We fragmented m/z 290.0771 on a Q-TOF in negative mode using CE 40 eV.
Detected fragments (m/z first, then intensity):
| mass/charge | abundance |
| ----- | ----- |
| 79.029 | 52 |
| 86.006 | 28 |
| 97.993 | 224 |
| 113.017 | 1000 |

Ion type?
[M-H]-
Exact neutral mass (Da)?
291.0842
Looking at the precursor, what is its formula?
C14H13FN3OS-
Peak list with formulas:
113.017 C4H5N2S-; 97.993 C3H2N2S-; 79.029 C4H3N2-
What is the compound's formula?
C14H14FN3OS
Translate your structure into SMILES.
Cc1cnc(NC(=O)NC2CCc3cc(F)ccc32)s1
Can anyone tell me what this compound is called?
1-(5-fluoro-2,3-dihydro-1H-inden-1-yl)-3-(5-methyl-1,3-thiazol-2-yl)urea
